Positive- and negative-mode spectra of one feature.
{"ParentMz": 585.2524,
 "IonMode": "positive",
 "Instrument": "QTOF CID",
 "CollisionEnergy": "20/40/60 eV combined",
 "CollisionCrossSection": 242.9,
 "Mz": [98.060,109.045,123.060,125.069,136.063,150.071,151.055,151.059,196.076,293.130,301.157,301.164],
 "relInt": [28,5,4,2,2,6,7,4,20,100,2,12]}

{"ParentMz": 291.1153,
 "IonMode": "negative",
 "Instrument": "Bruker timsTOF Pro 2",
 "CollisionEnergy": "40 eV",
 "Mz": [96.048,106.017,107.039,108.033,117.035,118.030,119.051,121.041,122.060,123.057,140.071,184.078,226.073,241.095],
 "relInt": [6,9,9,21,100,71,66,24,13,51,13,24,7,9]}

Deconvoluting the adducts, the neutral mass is 292.1226 from 585.2524 as [2M+H]+; 292.1226 from 291.1153 as [M-H]-.
formula	C15H17FN2O3
fragments	from the [2M+H]+ precursor, 293.130 C15H18FN2O3+; 196.076 C10H11FNO2+; 151.055 C9H8FO+; 150.071 C9H9FN+; 98.060 C5H8NO+
smiles	CN1C(=O)CCC1C(=O)NC1(c2ccccc2F)COC1
